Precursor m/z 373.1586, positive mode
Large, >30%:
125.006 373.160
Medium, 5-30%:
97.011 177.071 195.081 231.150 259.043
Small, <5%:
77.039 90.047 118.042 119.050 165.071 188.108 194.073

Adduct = [M+H]+
Formula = C20H24N2O3S
Precursor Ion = C20H25N2O3S+
Fragments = 259.043 C14H11O3S+; 231.150 C14H19N2O+; 125.006 C6H5OS+; 119.050 C8H7O+; 97.011 C5H5S+
Groups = amide; sulfone; secondary amine; benzene ring; pyrrolidine
Smiles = CNCC1CCN(C(=O)c2ccccc2CS(=O)(=O)c2ccccc2)C1
Name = [(1-{2-[(benzenesulfonyl)methyl]benzoyl}pyrrolidin-3-yl)methyl](methyl)amine
Instrument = Bruker timsTOF Pro 2
Collision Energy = stepped 20/40/60 eV
Ccs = 178.8
